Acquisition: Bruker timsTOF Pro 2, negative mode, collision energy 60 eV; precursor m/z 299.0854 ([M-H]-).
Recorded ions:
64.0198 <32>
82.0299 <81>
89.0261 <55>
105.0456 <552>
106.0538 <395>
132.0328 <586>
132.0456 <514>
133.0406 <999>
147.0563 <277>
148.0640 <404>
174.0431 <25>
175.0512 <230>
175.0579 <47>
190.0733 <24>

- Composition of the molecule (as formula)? C13H14F2N2O4
- Predicted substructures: ester; amide; benzene ring
- Can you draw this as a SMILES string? CC(=O)Nc1cc(NC(C)=O)cc(C(=O)OCC(F)F)c1
- Which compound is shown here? 2,2-difluoroethyl 3,5-diacetamidobenzoate
